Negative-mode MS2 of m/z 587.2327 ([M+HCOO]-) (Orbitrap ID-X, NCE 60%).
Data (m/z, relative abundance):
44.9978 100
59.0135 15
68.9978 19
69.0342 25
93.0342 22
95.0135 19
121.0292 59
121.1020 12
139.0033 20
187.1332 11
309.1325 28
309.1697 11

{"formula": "C26H38O12", "name": "Jasminin", "smiles": "CC=C1C(OC2OC(CO)C(O)C(O)C2O)OC=C2C(=O)OC3CC(C(C)CO)C(COC(=O)CC21)C3C"}
